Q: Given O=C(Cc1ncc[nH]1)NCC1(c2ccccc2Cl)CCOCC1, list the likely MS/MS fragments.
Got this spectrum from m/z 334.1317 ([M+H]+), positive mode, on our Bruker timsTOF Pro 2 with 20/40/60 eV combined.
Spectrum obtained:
dominant (30-100%): 125.016 334.132 | intermediate (5-30%): 81.046 108.056 109.040 129.070 | minor (0-5%): 163.032
